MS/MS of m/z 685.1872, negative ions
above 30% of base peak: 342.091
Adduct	[2M-H]-
Formula	C19H18ClNO3
Fragments	342.091 C19H17ClNO3-
Instrument	Bruker timsTOF Pro 2
Collision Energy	20 eV
Ccs	263.1
